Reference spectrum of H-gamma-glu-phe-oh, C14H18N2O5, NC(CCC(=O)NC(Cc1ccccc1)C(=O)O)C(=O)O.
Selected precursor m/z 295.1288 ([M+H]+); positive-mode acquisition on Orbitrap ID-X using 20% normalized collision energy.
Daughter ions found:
#m/z,norm. int.
84.0442,10
120.0807,89
130.0498,10
149.0599,4
166.0865,100
186.0918,8
232.0978,7
278.1039,6
